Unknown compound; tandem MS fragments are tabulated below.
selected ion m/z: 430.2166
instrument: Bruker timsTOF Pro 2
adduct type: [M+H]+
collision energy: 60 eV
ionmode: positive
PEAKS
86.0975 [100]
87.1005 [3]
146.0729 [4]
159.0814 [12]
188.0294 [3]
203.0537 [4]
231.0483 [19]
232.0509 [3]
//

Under [M+H]+, neutral M equals 430.2166 - 1.0073 = 429.2093 Da.
Accurate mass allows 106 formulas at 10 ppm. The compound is C23H31N3O3S (+1.7 ppm, 10 rings plus double bonds).
With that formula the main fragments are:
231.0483 C13H11O2S+, loss of C10H21N3O
203.0537 C12H11OS+, loss of C11H21N3O2
86.0975 C5H12N+, loss of C18H20N2O3S
Substructures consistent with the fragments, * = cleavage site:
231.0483 *C(=O)c1cc(-c2ccc(OC)cc2)c(C)s1
203.0537 *c1cc(-c2ccc(OC)cc2)c(C)s1
86.0975 *CN(CC)CC
With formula C23H31N3O3S, the structure that explains the spectrum is CCN(CC)CC(=O)N1CCN(C(=O)c2cc(-c3ccc(OC)cc3)c(C)s2)CC1.
